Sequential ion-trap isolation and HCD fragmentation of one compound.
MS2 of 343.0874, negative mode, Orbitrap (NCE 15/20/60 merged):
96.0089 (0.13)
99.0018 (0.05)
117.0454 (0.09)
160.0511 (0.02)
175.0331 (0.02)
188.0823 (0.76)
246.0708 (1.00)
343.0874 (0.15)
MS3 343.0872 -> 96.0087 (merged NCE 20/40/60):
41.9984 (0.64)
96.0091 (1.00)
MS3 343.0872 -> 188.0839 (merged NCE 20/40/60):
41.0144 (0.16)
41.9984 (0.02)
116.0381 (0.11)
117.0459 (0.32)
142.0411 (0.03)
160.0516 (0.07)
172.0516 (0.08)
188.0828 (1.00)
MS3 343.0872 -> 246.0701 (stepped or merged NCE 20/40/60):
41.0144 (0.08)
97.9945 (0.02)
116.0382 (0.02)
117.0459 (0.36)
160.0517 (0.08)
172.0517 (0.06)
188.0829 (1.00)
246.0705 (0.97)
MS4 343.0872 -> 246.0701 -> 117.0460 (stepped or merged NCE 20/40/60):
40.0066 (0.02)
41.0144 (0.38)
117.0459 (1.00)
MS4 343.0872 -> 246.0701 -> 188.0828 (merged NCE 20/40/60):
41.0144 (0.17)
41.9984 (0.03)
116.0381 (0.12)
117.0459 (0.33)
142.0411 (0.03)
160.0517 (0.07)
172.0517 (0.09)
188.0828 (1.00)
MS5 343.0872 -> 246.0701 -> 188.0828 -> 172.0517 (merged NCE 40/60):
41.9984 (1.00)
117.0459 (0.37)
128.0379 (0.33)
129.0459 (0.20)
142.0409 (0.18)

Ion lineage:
C16H15N4O3S- -(C12H13N3OS)-> C4H2NO2-
C16H15N4O3S- -(C6H5NO2S)-> C10H10N3O-
C16H15N4O3S- -(C4H3NO2)-> C12H12N3OS- -(C2H2S)-> C10H10N3O- -(CH4)-> C9H6N3O-
Adduct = [M-H]-
Formula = C16H16N4O3S
Smiles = C1C(=O)NC(=O)C1N(CC)C(=O)c1cccc(Nc2nccs2)c1
